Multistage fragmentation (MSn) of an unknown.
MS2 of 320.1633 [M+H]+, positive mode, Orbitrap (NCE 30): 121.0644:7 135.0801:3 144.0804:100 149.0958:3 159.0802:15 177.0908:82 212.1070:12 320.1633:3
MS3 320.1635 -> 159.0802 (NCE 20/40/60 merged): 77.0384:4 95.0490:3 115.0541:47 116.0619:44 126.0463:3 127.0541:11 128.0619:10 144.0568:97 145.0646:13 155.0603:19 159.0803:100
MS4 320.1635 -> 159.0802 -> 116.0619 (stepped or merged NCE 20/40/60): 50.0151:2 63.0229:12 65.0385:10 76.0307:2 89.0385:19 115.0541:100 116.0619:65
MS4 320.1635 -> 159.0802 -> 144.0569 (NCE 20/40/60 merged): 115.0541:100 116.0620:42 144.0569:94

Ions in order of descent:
C21H22NO2+ -(C10H11NO)-> C11H11O+ -(C2H3O)-> C9H8+
C21H22NO2+ -(C10H11NO)-> C11H11O+ -(CH3)-> C10H8O+
Formula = C21H21NO2
Name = 4-(4-methoxyphenyl)-N-(naphthalen-2-yl)butanamide
Smiles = COc1ccc(CCCC(=O)Nc2ccc3ccccc3c2)cc1
